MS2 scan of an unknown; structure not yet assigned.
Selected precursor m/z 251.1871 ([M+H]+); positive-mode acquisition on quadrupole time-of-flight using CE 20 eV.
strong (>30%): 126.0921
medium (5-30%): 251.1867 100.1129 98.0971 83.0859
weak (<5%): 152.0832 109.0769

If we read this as [M+H]+, the neutral should be 251.1871 - 1.0073 = 250.1798 Da.
10 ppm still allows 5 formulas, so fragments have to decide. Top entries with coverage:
C13H22N4O +1.8 ppm, 100%
C10H23FN4O2 -2.7 ppm, 21%
C11H27N2O2P -4.8 ppm, 22%
C12H27ClN2O -5.5 ppm, 11%
C12H26O5 +7.2 ppm, 0%
C13H22N4O explains the most fragment signal, so it is taken as the formula (+1.8 ppm, 5 rings plus double bonds).
Fragment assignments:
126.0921 C7H12NO+, loss of C6H11N3
100.1129 C6H14N+, loss of C7H9N3O
98.0971 C6H12N+, loss of C7H11N3O
83.0859 C6H11+, loss of C7H12N4O
Fragment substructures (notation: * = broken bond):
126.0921 *C(=O)N1CCCCCC1
100.1129 *N1CCCCCC1
98.0971 *N1CCCCCC1
83.0859 *CCCCCC*
The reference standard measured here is N-[2-(1-methyl-1H-pyrazol-4-yl)ethyl]azepane-1-carboxamide, C13H22N4O, Cn1cc(CCNC(=O)N2CCCCCC2)cn1.
